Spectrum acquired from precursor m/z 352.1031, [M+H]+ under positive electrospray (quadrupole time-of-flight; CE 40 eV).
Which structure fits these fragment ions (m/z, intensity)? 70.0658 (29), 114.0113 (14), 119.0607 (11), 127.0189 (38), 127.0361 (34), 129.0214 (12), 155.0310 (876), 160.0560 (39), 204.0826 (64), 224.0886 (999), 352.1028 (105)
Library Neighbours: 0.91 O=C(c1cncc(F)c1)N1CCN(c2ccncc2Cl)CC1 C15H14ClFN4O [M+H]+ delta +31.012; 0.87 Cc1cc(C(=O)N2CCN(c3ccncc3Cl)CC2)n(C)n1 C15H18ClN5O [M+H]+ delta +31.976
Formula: C17H16ClF2N3O
Fragments: 224.0886 C12H12F2NO+; 204.0826 C12H11FNO+; 160.0560 C10H7FN+; 155.0310 C8H5F2O+; 127.0361 C7H5F2+
Rdbe: 10
Smiles: C1CN(c2ccncc2Cl)CCN1C(=O)c1cc(F)c(C)cc1F
